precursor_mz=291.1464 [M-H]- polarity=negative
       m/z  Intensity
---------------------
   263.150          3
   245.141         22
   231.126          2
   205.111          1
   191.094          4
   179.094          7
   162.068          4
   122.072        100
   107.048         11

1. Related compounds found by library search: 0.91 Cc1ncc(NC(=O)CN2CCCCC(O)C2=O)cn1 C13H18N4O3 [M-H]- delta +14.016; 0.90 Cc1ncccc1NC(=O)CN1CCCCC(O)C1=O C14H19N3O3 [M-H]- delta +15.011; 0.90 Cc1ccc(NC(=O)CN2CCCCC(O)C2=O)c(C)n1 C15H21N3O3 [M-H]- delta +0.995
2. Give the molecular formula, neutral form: C14H20N4O3
3. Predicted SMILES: CCc1ncc(NC(=O)CN2CCCCC(O)C2=O)cn1
4. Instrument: Bruker timsTOF Pro 2
5. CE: 40 eV
6. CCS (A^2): 193.9
